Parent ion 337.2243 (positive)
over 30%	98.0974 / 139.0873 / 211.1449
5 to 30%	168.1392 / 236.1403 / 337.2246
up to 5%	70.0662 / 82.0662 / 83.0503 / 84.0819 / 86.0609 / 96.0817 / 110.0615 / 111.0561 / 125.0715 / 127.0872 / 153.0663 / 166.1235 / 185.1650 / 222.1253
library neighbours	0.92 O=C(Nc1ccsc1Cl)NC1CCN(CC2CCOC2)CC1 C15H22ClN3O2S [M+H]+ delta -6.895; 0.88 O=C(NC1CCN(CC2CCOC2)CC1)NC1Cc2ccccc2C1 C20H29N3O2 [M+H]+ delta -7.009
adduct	[M+H]+
candidate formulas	C17H28N4O3 (+2.6 ppm), C11H29N8O2P (+5.7 ppm), C12H26F2N8O (-8.2 ppm); 18 CHNOPSFCl formulas within 10 ppm
formula	C17H28N4O3
fragments	211.1449 C11H19N2O2+; 139.0873 C7H11N2O+; 98.0974 C6H12N+
groups	tertiary amine, urea, piperidine
smiles	CCc1onc(C)c1NC(=O)NC1CCN(CC2CCOC2)CC1
name	3-(5-ethyl-3-methyl-1,2-oxazol-4-yl)-1-{1-[(oxolan-3-yl)methyl]piperidin-4-yl}urea
instrument	Bruker timsTOF Pro 2
collision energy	40 eV
ccs	186.3
